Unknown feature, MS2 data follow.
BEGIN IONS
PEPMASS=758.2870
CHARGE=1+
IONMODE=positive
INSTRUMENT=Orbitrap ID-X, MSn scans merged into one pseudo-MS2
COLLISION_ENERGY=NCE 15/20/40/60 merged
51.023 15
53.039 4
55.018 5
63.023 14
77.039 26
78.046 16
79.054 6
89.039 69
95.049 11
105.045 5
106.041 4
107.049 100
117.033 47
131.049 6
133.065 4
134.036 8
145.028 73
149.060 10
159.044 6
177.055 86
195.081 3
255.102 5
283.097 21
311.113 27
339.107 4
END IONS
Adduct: [M+NH4]+
Formula: C34H44O18
Smiles: COc1cc(C=CC(=O)OC(C)(C)C(OC2OC(CO)C(O)C(O)C2O)C(=O)OCc2ccc(OC3OC(CO)C(O)C(O)C3O)cc2)ccc1O
